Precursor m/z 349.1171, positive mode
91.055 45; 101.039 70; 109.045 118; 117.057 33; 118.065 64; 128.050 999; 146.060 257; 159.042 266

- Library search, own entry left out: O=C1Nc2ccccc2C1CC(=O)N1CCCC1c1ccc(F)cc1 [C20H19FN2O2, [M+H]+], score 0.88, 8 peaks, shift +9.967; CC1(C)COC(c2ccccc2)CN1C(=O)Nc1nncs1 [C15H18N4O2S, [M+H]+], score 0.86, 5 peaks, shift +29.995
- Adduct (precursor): [M+H]+
- Suggest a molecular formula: C18H15F3N2O2
- Name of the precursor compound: 2-oxo-N-{[4-(trifluoromethyl)phenyl]methyl}-1,2,3,4-tetrahydroquinoline-4-carboxamide
- SMILES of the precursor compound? O=C1CC(C(=O)NCc2ccc(C(F)(F)F)cc2)c2ccccc2N1
- Which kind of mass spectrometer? Bruker timsTOF Pro 2
- Energy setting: 60 eV
